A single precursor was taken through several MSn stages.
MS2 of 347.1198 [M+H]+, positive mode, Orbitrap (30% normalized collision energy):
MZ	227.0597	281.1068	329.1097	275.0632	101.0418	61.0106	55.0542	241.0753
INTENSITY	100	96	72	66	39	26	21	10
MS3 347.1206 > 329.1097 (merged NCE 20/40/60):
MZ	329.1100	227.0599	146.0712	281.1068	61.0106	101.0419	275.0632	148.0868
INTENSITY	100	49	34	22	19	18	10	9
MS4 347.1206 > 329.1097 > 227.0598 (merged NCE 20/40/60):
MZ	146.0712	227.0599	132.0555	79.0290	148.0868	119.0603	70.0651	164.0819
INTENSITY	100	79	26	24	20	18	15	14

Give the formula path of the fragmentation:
C13H23N4O3S2+ -(H2O)-> C13H21N4O2S2+ -(C5H10S)-> C8H11N4O2S+
FORMULA	C13H22N4O3S2
SMILES	CSCC(C)(O)CNc1ccc(S(=O)(=O)NCC2CC2)nn1
